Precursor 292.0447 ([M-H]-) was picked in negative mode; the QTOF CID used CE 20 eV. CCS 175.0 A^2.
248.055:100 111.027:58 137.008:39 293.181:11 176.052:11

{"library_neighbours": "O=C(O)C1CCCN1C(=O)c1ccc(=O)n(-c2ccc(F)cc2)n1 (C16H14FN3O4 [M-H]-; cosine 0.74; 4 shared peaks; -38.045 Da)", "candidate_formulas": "C14H12FNO3S (-0.7 ppm), C7H15ClF2N3O3P (+4.1 ppm), C10H11F3N3O2P (-7.2 ppm); 50 CHNOPSFCl formulas within 10 ppm", "formula": "C14H12FNO3S", "fragments": "248.055 C13H11FNOS-; 176.052 C10H7FNO-; 111.027 C6H7S-", "neutral_losses": "CO2 (carbon dioxide) to 248.055", "smiles": "O=C(CCc1cccs1)Nc1ccc(F)c(C(=O)O)c1"}
